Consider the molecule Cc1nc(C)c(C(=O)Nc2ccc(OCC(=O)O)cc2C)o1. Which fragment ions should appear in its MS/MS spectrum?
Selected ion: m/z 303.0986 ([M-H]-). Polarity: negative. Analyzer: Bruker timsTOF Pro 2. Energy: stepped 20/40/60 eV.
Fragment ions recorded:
Abundant (over 30%):
245.094 [C13H13N2O3-]
Less abundant (5 to 30%):
148.041 [C8H6NO2-]; 120.046 [C7H6NO-]; 132.046 [C8H6NO-]; 96.045 [C5H6NO-]
Low abundance (up to 5%):
303.100 [C15H15N2O5-]; 121.054 [C7H7NO-]; 230.070 [C12H10N2O3-]; 92.051 [C6H6N-]; 259.110 [C14H15N2O3-]
Collision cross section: 171.2
